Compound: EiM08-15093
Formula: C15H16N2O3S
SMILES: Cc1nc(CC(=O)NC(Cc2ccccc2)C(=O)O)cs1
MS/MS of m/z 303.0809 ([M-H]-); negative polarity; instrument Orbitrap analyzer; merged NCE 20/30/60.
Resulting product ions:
164.0702 100 C9H10NO2-
147.0439 19 C9H7O2-
72.0083 11 C2H2NO2-
303.0788 8 C15H15N2O3S-
70.9953 4
